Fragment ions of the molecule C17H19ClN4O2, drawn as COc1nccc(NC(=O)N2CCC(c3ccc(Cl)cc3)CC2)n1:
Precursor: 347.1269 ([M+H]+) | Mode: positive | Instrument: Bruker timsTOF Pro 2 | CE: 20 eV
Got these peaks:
152.046=100; 347.128=59; 196.089=56; 127.051=9; 222.069=5
